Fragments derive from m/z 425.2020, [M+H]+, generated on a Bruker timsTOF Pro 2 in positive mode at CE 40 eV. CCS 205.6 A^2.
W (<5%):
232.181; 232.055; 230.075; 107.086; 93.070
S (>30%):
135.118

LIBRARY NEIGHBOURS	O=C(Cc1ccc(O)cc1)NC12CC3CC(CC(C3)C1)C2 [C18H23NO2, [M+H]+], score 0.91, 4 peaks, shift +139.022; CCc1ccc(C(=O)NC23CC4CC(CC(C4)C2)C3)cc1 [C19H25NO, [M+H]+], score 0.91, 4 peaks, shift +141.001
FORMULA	C23H28N4O2S
PRECURSOR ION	C23H29N4O2S+
FRAGMENTS	232.055 C11H10N3OS+, 135.118 C10H15+
NAME	2-({[(adamantan-1-yl)carbamoyl]methyl}sulfanyl)-N-(1-methyl-1H-pyrazol-3-yl)benzamide
SMILES	Cn1ccc(NC(=O)c2ccccc2SCC(=O)NC23CC4CC(CC(C4)C2)C3)n1
